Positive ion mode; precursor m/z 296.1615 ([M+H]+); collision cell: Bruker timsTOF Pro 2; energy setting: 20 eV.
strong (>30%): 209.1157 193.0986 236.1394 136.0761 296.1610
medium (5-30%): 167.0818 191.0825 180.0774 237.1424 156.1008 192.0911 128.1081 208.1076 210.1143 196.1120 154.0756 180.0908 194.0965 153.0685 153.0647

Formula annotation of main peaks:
236.1394 C12H18N3O2+; 193.0986 C10H13N2O2+; 191.0825 C10H11N2O2+; 180.0774 C8H10N3O2+; 136.0761 C8H10NO+
How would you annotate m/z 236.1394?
C12H18N3O2+
Assign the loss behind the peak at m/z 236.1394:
C2H4O2
Elemental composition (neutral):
C14H21N3O4
Structure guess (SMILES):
COC(=O)C(C)N(Cc1cc(=O)n(C)c(=O)n1C)C1CC1
